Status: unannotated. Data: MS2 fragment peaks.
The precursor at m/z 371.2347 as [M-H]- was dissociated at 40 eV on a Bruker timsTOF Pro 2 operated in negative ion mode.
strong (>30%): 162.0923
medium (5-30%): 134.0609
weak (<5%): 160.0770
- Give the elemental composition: C22H32N2O3
- What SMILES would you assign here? CC1CCN(C(=O)C2CCC(NC(=O)C(C)(C)C)CC2)c2c(O)cccc21
